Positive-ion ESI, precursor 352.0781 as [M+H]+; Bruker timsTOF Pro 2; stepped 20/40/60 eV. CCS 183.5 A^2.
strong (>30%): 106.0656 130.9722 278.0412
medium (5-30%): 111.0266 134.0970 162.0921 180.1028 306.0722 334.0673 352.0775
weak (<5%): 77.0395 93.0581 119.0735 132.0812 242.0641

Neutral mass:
351.0696
Peak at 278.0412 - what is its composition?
C14H13ClNOS+
What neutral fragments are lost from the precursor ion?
C3H6O2 (C3H6O2 (methyl acetate or propionic acid)) to 278.0412
Candidate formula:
C17H18ClNO3S
Note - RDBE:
9
Annotation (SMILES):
CC(Cc1ccc(NC(=O)CCc2ccc(Cl)s2)cc1)C(=O)O
